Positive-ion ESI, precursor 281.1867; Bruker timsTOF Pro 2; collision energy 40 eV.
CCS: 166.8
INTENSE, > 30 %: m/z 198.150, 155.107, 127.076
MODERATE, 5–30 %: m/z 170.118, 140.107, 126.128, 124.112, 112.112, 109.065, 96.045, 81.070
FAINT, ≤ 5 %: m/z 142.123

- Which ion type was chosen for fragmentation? [M+H]+
- Candidate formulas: C15H24N2O3 (+2.6 ppm), C13H29O4P (-3.3 ppm), C15H27ClF2 (+8.9 ppm); 13 CHNOPSFCl formulas within 10 ppm
- Formula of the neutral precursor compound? C15H24N2O3
- List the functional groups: ester, tertiary amine, pyrrolidine
- Record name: ethyl 1-[(5-methyl-1,3-oxazol-2-yl)methyl]-3-(propan-2-yl)pyrrolidine-3-carboxylate
- Enter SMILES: CCOC(=O)C1(C(C)C)CCN(Cc2ncc(C)o2)C1
